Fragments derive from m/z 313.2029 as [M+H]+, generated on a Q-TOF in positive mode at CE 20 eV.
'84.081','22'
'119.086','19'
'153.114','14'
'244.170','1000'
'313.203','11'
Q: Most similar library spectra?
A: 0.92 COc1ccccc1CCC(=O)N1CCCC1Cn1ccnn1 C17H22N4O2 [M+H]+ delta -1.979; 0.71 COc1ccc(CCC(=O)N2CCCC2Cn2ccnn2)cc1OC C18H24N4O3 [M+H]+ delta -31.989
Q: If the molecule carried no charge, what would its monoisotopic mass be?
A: 312.1950
Q: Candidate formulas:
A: C18H24N4O (+2.0 ppm), C8H25FN10S (-3.9 ppm), C17H29ClN2O (-3.9 ppm); 20 CHNOPSFCl formulas within 10 ppm
Q: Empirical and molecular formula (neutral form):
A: C18H24N4O
Q: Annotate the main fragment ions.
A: 244.170 C16H22NO+
Q: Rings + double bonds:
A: 9
Q: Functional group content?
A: amide; benzene ring; pyrrolidine
Q: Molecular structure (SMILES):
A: Cc1ccc(CCC(=O)N2CCCC2Cn2ccnn2)c(C)c1
